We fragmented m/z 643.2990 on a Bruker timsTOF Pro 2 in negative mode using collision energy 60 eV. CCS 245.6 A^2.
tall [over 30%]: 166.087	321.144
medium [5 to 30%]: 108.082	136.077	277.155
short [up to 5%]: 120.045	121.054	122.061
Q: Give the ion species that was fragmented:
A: [2M-H]-
Q: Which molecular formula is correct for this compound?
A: C16H22N2O5
Q: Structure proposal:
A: Cc1cc(C2(C(=O)N3CCCC(C(=O)O)C3)CCOCC2)on1
